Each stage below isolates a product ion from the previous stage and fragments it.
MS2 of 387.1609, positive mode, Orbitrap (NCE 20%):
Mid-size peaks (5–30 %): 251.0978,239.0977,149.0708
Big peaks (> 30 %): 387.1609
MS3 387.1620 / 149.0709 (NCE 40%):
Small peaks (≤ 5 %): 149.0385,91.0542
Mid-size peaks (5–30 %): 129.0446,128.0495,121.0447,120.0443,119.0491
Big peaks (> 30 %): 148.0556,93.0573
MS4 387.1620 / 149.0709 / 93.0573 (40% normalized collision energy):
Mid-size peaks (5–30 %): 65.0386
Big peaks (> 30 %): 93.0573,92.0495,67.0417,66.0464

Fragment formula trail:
C23H20FN4O+, minus C15H11FN2 gives C8H9N2O+, minus C2H2NO gives C6H7N+
Question: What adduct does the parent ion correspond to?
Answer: [M+H]+
Question: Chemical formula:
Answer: C23H19FN4O
Question: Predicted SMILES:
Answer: O=C(Cc1cccnc1)NCc1cn(-c2ccccc2)nc1-c1ccc(F)cc1
